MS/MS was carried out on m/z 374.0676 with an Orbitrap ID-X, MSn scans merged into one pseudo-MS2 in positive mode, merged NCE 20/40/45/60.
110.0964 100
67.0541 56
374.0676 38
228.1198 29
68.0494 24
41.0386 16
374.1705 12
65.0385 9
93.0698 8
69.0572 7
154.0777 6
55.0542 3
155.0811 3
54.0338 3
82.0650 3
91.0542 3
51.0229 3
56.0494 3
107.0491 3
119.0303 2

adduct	[M+H]+
formula	C15H18BrF2N3O
groups	amide, piperidine, pyrrolidine, pyrazole, aryl bromide
smiles	O=C(C1CC(F)(F)C1)N1C2CCC1CC(n1cc(Br)cn1)C2
